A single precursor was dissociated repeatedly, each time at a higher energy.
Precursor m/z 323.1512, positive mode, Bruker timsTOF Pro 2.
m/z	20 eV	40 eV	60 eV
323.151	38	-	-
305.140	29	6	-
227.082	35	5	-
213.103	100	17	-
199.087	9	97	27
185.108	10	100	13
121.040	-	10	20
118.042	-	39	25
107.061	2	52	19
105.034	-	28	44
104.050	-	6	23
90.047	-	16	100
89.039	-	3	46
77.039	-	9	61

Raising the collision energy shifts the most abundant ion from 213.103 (C13H13N2O+) to 90.047 (C7H6+).
- Adduct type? [M+H]+
- Determine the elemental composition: C18H18N4O2
- Give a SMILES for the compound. n1ccc(O)c(NC(=O)c2ccc(Cn3nc(C)cc3C)cc2)c1
